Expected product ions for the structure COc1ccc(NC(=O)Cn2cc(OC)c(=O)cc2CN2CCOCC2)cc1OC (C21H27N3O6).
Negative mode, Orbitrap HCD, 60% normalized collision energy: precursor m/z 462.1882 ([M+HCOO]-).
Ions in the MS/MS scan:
124.0397:49.5
164.0348:54.8 [C8H6NO3-]
179.0816:57.1
208.0840:88.3
223.1075:88.1
248.0790:100.0
